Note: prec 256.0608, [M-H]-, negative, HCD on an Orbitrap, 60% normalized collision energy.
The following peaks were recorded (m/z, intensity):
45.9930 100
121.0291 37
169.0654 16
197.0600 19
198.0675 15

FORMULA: C14H11NO4
SMILES: O=Cc1cc(Cc2ccccc2)cc([N+](=O)[O-])c1O
NAME: 5-benzyl-2-hydroxy-3-nitrobenzaldehyde
